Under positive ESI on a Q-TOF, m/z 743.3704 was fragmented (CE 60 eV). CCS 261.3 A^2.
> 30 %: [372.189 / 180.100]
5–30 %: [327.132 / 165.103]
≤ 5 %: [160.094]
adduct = [2M+H]+
neutral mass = 371.1821
formula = C18H24F3N3O2
precursor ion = C36H49F6N6O4+
rdbe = 7
name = 3-{2-[2,2-dimethyl-3-(trifluoromethyl)pyrrolidin-1-yl]acetamido}-N,N-dimethylbenzamide
smiles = c1c(NC(=O)CN2CCC(C(F)(F)F)C2(C)C)cccc1C(=O)N(C)C
